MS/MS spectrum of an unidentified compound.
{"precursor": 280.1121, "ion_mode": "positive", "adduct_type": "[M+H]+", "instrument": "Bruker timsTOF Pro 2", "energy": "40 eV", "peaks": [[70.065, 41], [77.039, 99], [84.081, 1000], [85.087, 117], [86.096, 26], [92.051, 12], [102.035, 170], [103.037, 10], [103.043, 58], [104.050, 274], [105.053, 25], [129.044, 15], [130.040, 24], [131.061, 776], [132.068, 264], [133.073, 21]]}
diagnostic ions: 84.081 = tetrahydropyridinium (piperidine type), 77.039 = phenyl
formula: C13H17N3O2S
smiles: CN(c1cccc(C#N)c1)S(=O)(=O)N1CCCCC1
